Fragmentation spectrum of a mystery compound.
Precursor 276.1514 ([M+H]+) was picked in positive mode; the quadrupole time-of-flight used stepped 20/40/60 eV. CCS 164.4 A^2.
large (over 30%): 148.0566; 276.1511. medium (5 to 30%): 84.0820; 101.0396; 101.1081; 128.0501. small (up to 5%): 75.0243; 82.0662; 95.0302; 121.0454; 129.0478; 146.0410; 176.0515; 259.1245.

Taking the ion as [M+H]+, the neutral mass is 276.1514 - 1.0073 = 275.1441 Da.
We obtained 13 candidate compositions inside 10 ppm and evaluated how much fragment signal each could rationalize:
C15H18FN3O +2.7 ppm, 99%
C8H15F2N9 +8.3 ppm, 91%
C10H21N5O2S +9.2 ppm, 86%
C8H15F2N9 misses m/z 176.0515; C15H18FN3O gets it as C10H7FNO+.
Scoring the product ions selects C15H18FN3O (mass error +2.7 ppm, RDBE 8).
Going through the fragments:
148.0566 C9H7FN+, loss of C6H12N2O
146.0410 C9H5FN+, loss of C6H14N2O
101.1081 C5H13N2+, loss of C10H6FNO
84.0820 C5H10N+, loss of C10H9FN2O
Here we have rac-1-[(2R,3R)-3-amino-2-methylpyrrolidin-1-yl]-2-(5-fluoro-1H-indol-3-yl)ethan-1-one, C15H18FN3O, whose SMILES is CC1C(N)CCN1C(=O)Cc1c[nH]c2ccc(F)cc12.
